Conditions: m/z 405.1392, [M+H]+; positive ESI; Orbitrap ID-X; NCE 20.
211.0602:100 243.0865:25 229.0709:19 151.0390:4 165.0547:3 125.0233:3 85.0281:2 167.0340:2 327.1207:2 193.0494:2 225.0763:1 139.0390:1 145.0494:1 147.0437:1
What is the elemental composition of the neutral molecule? C17H24O11
Label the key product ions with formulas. 243.0865 C11H15O6+, 229.0709 C10H13O6+, 211.0602 C10H11O5+, 165.0547 C9H9O3+, 151.0390 C8H7O3+
What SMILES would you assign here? C12C(C)CC(=O)C1(O)C(C(=O)OC)=COC2OC1OC(CO)C(O)C(O)C1O
Best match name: Hastatoside
Taxa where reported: Verbena officinalis, Penstemon secundiflorus, among others
